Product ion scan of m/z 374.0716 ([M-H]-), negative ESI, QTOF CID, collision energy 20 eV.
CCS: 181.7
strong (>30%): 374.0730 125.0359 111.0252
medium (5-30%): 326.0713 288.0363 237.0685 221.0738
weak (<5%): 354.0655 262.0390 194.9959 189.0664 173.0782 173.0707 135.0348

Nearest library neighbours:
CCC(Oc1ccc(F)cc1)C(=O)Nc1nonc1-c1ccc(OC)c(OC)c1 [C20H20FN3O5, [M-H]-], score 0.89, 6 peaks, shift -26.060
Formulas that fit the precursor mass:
C18H15ClFN3O3 (+0.7 ppm), C13H20F3NO4S2 (+0.8 ppm), C26H14ClN (-6.9 ppm), C9H19Cl2N7O5 (-9.6 ppm); 138 CHNOPSFCl formulas within 10 ppm
Deduce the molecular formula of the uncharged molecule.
C18H15ClFN3O3
Fragmentation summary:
354.0655 C18H13ClN3O3-; 262.0390 C12H9ClN3O2-; 111.0252 C6H4FO-
Give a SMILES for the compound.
CCC(Oc1ccccc1F)C(=O)Nc1nonc1-c1ccc(Cl)cc1
What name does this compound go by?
N-[4-(4-chlorophenyl)-1,2,5-oxadiazol-3-yl]-2-(2-fluorophenoxy)butanamide
